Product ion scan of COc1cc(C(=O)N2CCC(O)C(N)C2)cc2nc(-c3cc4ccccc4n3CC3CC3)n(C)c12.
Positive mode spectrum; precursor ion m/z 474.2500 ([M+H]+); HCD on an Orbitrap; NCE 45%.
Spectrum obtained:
strong (>30%): 304.1085 358.1550
medium (5-30%): 162.0789 169.0888
weak (<5%): 55.0543 170.0968 188.0945 189.0661 301.1219 315.1365 330.1604 474.2481
